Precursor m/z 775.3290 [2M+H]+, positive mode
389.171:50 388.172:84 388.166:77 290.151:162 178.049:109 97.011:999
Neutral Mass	387.1617
Formula	C20H25N3O3S
Fragments	290.151 C15H20N3O3+; 178.049 C9H8NO3+; 97.011 C5H5S+
Groups	amide; tertiary amine; benzene ring; piperidine; thiophene
Smiles	C1(CNC(=O)c2ccc(OCC(N)=O)cc2)CCN(Cc2cccs2)CC1
Instrument	Bruker timsTOF Pro 2
Collision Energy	60 eV
Ccs	266.6
